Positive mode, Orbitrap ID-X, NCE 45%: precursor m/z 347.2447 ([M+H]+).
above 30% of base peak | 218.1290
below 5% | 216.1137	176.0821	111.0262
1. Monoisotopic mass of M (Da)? 346.2369
2. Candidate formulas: C12H30N10S (-0.4 ppm), C19H30N4O2 (+1.6 ppm), C19H38OS2 (+2.9 ppm), C17H35N2O3P (-3.2 ppm), C14H31ClN8 (+4.1 ppm); 8 CHNOPSFCl formulas within 5 ppm
3. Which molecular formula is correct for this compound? C19H30N4O2
4. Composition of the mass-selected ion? C19H31N4O2+
5. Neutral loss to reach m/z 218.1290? C7H15NO
6. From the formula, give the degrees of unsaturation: 7
7. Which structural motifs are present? urea; pyridine; morpholine; pyrrolidine
8. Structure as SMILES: CCC1(C)CN(C(=O)NCc2cc(C)nc(N3CCCC3)c2)CCO1
